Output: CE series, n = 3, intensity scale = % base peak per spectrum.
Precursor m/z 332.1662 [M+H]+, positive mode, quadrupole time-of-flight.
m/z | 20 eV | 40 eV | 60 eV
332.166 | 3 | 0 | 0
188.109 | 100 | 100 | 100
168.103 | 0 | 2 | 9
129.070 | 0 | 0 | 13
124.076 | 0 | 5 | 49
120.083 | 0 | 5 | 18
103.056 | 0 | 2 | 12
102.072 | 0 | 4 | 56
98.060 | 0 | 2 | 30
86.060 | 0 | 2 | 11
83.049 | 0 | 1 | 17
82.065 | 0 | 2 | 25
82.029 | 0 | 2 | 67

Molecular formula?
C19H22FNO3
Resolved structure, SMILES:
O=C(CCCOc1cccc2ccccc12)N1CC(F)CC1CO
